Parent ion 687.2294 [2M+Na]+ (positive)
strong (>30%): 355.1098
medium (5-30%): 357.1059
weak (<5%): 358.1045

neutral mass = 332.1195
formula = C17H20N2O3S
precursor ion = C34H40N4NaO6S2+
rdbe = 9
instrument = Bruker timsTOF Pro 2
collision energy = 60 eV
ccs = 244.4
